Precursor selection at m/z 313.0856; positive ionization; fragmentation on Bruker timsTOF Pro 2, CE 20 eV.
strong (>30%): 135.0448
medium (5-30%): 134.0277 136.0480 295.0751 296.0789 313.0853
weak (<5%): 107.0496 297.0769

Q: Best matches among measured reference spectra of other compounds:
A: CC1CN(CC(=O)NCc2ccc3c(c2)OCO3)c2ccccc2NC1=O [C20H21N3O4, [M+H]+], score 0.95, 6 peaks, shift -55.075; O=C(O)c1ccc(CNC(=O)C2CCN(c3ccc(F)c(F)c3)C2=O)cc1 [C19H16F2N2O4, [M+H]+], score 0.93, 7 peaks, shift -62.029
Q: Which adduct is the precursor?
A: [M+H]+
Q: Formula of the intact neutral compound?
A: C13H16N2O5S
Q: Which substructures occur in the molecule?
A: carboxylic acid, amide, sulfonamide, benzene ring
Q: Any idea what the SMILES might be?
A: O=C(CN1CCCS1(=O)=O)NCc1ccc(C(=O)O)cc1
